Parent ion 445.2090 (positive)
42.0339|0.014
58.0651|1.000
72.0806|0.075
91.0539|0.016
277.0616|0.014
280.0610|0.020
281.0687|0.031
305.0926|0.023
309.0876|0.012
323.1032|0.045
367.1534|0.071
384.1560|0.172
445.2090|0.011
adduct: [M+H]+
neutral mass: 444.2009
candidate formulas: C22H28N4O6 (+1.9 ppm), C20H36ClF2O4P (+2.1 ppm), C18H33FO11 (+2.3 ppm), C14H33ClN8O4S (-3.8 ppm), C24H35Cl2FO2 (+4.3 ppm); 84 CHNOPSFCl formulas within 5 ppm
formula: C22H28N4O6
fragments: 384.1560 C20H22N3O5+, 72.0806 C4H10N+, 58.0651 C3H8N+
class: Benzenoids > Anthracenes > Anthraquinones
groups: ketone, phenol, aniline nitrogen, benzene ring
name: Banoxantrone
smiles: C[N+](C)([O-])CCNc1ccc(NCC[N+](C)(C)[O-])c2c1C(=O)c1c(O)ccc(O)c1C2=O
instrument: Orbitrap ID-X, MSn scans merged into one pseudo-MS2
collision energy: NCE 15/20/40/60 merged
